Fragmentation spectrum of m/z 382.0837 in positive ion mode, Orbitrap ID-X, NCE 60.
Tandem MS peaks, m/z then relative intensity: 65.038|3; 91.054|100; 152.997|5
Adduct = [M+H]+
Neutral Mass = 381.0768
Precursor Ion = C21H17ClNO4+
Fragments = 91.054 C7H7+
Diagnostic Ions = 91.054 = benzyl/tropylium
Formula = C21H16ClNO4
Groups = carboxylic acid; amide; benzene ring; aryl chloride
Smiles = O=C(Nc1ccc(Cl)c(C(=O)O)c1)c1ccc(OCc2ccccc2)cc1
